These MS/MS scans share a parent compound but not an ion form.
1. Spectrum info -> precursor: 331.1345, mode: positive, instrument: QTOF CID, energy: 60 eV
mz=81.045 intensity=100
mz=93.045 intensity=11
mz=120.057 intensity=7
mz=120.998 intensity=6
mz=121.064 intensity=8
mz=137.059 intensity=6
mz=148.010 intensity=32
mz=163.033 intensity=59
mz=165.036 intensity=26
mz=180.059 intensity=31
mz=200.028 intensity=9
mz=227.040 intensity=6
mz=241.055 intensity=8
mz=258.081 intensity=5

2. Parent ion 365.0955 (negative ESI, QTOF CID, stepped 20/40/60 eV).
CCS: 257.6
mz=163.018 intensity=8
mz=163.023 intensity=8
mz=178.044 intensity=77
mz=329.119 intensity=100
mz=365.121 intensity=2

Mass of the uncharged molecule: 330.1272 from 331.1345 as [M+H]+; 330.1261 from 365.0955 as [M+Cl]-.
Write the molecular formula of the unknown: C15H18N6OS. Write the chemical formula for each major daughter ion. from the [M+Cl]- precursor, 329.119 C15H17N6OS-; 178.044 C8H8N3S-. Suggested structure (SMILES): CCc1cc2c(NCc3cnc(COC)nc3N)ncnc2s1.
